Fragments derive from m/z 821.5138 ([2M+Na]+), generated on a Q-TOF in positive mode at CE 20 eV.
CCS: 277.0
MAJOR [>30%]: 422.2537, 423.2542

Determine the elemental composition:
C22H33N5O2
What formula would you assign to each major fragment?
422.2537 C22H33N5NaO2+
